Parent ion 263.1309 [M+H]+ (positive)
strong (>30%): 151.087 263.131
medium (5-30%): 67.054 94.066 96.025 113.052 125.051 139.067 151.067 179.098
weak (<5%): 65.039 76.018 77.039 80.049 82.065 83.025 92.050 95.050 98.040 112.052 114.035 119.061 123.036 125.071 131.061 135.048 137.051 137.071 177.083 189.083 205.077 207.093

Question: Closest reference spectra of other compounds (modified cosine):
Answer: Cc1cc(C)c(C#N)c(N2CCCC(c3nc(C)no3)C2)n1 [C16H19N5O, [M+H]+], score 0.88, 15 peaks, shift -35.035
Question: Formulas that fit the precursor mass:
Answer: C10H16F2N4O2 (-1.9 ppm), C13H15FN4O (+2.4 ppm), C7H17F3N4O3 (-6.3 ppm); 15 CHNOPSFCl formulas within 10 ppm
Question: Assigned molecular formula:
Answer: C13H15FN4O
Question: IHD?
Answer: 8
Question: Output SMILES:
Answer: Cc1noc(C2CCCN(c3ncccc3F)C2)n1
Question: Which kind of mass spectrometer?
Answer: Bruker timsTOF Pro 2
Question: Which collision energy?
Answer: stepped 20/40/60 eV
Question: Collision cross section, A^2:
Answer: 152.3
